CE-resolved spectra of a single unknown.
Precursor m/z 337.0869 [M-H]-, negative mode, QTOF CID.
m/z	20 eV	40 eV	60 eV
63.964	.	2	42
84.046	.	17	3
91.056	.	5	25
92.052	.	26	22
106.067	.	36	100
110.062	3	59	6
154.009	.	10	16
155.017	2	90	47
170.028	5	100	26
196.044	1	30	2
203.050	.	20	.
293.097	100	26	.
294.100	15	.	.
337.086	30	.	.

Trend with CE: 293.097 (C14H17N2O3S-) dominant early, 106.067 (C7H8N-) dominant late.
1. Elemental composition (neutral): C15H18N2O5S
2. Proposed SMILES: Cc1cc(S(=O)(=O)N2CC(N3CCCC3=O)C2)ccc1C(=O)O
